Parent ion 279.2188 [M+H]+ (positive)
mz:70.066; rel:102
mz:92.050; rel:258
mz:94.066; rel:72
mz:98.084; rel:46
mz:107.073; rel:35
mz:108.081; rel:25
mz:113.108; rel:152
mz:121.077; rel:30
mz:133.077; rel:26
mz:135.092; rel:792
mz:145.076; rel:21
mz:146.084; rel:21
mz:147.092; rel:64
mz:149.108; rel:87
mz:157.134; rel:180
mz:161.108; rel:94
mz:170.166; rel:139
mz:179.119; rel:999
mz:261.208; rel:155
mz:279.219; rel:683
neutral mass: 278.2107
candidate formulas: C13H31N2O2P (-2.8 ppm), C15H26N4O (+3.1 ppm), C14H31ClN2O (-3.5 ppm), C12H30N4OS (-9.0 ppm); 7 CHNOPSFCl formulas within 10 ppm
formula: C15H26N4O
groups: alcohol; tertiary amine; pyridine; piperazine
smiles: Cc1cccc(N(C)CC(O)CN2CCN(C)CC2)n1
name: 1-[methyl(6-methylpyridin-2-yl)amino]-3-(4-methylpiperazin-1-yl)propan-2-ol
instrument: Bruker timsTOF Pro 2
collision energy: 20/40/60 eV combined
